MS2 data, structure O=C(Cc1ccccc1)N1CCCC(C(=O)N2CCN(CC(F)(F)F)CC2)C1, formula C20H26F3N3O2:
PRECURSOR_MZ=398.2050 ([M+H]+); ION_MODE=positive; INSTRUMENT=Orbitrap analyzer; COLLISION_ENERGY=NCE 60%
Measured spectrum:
LARGE: 112.0757 [C6H10NO+] / 84.0807 [C5H10N+]. MEDIUM: 169.0949 [C6H12F3N2+] / 91.0542 [C7H7+] / 69.0698 [C5H9+] / 56.0495 [C3H6N+]. SMALL: 251.1370 [C11H18F3N2O+] / 202.1229 [C13H16NO+].
